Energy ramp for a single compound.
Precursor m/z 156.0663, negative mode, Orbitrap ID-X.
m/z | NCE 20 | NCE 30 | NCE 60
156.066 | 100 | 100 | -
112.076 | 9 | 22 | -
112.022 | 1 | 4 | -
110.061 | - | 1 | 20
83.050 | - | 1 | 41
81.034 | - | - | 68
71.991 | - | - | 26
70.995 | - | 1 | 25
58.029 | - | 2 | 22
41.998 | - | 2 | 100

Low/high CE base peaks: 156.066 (C7H10NO3-) / 41.998 (CNO-).
Q: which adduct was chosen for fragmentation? [M-H]-. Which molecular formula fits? C7H11NO3. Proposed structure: O=C1CCCCC(C(=O)O)N1. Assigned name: 7-oxoazepane-2-carboxylic acid.
